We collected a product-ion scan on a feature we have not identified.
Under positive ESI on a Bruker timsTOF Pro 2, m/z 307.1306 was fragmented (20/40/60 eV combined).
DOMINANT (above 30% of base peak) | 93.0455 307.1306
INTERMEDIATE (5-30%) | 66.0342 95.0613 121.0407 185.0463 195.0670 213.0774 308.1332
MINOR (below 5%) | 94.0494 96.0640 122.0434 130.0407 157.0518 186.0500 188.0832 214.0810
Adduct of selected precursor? [M+H]+. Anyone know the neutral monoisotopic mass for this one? 306.1229. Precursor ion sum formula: C16H15N6O+. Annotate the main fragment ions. 213.0774 C11H9N4O+, 95.0613 C5H7N2+, 93.0455 C5H5N2+. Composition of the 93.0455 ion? C5H5N2+. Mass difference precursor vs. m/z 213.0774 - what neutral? C5H6N2. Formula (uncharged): C16H14N6O. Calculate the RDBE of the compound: 13. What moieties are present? amide; nitrile; benzene ring; imidazole. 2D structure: CCn1c(NC(=O)c2cnc(C)cn2)nc2cc(C#N)ccc21. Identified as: N-(5-cyano-1-ethyl-1H-1,3-benzodiazol-2-yl)-5-methylpyrazine-2-carboxamide.
